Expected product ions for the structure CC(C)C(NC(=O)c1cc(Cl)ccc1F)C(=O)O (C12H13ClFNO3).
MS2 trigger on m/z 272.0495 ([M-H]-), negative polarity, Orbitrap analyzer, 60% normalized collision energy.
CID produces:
strong (>30%): 128.9907 41.9981 93.0140
medium (5-30%): 164.9980 75.0235 151.9901 157.0529 176.0511 97.0113 120.0450
weak (<5%): 126.9951
